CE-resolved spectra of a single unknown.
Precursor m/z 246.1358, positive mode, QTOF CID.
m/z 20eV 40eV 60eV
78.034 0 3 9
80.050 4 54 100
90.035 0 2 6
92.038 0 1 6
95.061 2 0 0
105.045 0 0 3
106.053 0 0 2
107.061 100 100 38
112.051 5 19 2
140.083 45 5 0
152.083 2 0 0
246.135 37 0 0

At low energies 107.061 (C6H7N2+) dominates the spectrum; 80.050 (C5H6N+) does so at high energies.
{"adduct": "[M+H]+", "fragments": "140.083 C6H10N3O+; 112.051 C4H6N3O+; 107.061 C6H7N2+; 80.050 C5H6N+", "formula": "C12H15N5O", "smiles": "CCOc1cc(NCc2cccnc2N)ncn1"}
